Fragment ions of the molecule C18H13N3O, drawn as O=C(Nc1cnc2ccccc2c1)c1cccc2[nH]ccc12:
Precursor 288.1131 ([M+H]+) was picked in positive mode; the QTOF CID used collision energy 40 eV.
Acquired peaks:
strong (>30%): 171.056 [C10H7N2O+] 145.077 [C9H9N2+] 144.045 [C9H6NO+] 116.050 [C8H6N+]
medium (5-30%): 288.113 [C18H14N3O+] 146.059 [C9H8NO+]
weak (<5%): 128.050 [C9H6N+] 118.066 [C8H8N+] 89.039
